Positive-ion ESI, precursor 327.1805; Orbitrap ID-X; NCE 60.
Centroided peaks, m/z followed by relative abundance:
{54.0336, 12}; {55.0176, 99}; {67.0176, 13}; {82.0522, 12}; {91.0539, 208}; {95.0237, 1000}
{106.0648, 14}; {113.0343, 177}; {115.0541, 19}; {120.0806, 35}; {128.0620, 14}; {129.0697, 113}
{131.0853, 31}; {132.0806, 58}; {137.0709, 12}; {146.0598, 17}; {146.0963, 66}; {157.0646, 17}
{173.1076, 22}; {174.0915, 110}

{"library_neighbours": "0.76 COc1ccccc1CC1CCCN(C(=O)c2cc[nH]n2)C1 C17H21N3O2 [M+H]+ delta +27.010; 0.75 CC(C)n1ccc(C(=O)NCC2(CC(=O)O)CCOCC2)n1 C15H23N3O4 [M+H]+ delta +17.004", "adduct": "[M+H]+", "candidate_formulas": "C11H19FN10O (+1.5 ppm), C18H22N4O2 (-3.2 ppm), C16H21F3N4 (+4.3 ppm); 16 CHNOPSFCl formulas within 5 ppm", "formula": "C18H22N4O2", "diagnostic_ions": "91.0539 = benzyl/tropylium", "groups": "amide, lactam, benzene ring, pyrazole", "smiles": "CC(C)n1nccc1C(=O)NC1CCC(=O)NC1c1ccccc1", "name": "rac-N-[(2R,3S)-6-oxo-2-phenylpiperidin-3-yl]-1-(propan-2-yl)-1H-pyrazole-5-carboxamide"}
